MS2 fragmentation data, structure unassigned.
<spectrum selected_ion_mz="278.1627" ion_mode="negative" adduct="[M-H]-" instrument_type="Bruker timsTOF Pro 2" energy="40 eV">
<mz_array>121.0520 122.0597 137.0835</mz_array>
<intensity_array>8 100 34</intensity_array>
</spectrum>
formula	C13H21N5O2
groups	methoxy, urea, pyrimidine
smiles	COCC1(NC(=O)Nc2cnc(N(C)C)nc2)CCC1
